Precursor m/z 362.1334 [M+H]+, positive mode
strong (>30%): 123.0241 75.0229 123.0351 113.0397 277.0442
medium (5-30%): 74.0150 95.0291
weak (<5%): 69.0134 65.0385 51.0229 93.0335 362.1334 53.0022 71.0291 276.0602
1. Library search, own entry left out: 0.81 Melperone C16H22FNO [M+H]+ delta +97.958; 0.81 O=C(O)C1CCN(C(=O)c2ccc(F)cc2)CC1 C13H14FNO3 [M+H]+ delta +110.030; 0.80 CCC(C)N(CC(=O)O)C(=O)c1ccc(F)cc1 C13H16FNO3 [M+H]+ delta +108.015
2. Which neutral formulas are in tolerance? C18H20FN3O2S (+0.3 ppm), C12H20ClN7O4 (-1.1 ppm), C16H25FNO3PS (-4.3 ppm); 43 CHNOPSFCl formulas within 5 ppm
3. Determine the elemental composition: C18H20FN3O2S
4. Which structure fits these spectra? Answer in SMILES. O=C(CCc1csc(NC(=O)c2ccc(F)cc2)n1)NC1CCCC1
5. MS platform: Orbitrap ID-X, MSn scans merged into one pseudo-MS2
6. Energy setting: NCE 20/30/40/60 merged
